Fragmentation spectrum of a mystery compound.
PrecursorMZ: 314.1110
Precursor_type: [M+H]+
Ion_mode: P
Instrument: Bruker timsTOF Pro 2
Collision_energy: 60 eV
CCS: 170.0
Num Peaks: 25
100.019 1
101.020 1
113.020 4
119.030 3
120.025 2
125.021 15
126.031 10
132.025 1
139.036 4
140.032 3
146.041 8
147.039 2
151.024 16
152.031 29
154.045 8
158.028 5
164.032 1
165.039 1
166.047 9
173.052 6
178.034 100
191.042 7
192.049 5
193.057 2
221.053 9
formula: C17H13F2N3O
groups: amide, benzene ring, pyrazole, aryl fluoride, alkyne
smiles: C#CCN(CC#C)C(=O)c1cc(C)n(-c2ccc(F)cc2F)n1
